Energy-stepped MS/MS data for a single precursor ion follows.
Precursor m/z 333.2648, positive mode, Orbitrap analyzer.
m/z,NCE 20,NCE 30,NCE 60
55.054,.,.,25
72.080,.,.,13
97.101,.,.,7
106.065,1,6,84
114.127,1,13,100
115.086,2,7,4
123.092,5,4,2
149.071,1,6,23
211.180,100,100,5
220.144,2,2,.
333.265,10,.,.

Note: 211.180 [C12H23N2O+] is the top peak at low CE, replaced by 114.127 [C7H16N+] once the energy is high.
1. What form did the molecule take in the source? [M+H]+
2. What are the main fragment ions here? 211.180 C12H23N2O+, 149.071 C8H9N2O+, 114.127 C7H16N+, 106.065 C7H8N+, 72.080 C4H10N+, 55.054 C4H7+
3. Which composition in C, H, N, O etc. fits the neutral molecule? C19H32N4O
4. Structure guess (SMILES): C(NC(=O)NCCc1ccccn1)C(C)(C)N1CC(C)CC(C)C1
